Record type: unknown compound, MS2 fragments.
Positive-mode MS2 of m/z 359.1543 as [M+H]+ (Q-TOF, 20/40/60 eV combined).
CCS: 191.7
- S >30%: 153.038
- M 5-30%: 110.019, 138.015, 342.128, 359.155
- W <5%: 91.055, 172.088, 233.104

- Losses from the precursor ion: H3N (ammonia) to 342.128
- Which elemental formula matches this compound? C18H22N4O2S
- Canonical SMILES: CCc1sc(C(=O)N2CCN(c3ncccc3C(N)=O)CC2)cc1C
